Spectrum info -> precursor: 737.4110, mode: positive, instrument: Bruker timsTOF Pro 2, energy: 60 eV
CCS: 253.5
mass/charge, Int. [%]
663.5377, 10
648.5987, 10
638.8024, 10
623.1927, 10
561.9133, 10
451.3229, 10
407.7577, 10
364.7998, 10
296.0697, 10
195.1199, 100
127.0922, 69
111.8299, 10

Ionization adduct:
[2M+H]+
Write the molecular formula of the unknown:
C18H26F2N4O2
Q: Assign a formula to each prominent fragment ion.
127.0922 C8H12F+
Give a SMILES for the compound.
CC1CC(NC(=O)C2CC(F)(F)CCC2(C)C)C(=O)N1c1cnn(C)c1
